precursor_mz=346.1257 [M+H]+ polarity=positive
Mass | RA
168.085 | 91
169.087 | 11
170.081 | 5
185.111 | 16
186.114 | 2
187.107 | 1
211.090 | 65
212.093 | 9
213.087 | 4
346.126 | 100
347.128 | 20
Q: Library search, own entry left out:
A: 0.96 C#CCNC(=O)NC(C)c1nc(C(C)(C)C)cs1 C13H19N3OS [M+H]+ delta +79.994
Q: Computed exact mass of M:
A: 345.1181
Q: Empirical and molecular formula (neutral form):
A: C14H23N3O3S2
Q: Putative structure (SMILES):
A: N(C(=O)NC1CCS(=O)(=O)C1)C(C)c1nc(C(C)(C)C)cs1
Q: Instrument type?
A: Bruker timsTOF Pro 2
Q: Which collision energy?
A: 20 eV
Q: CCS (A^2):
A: 183.7
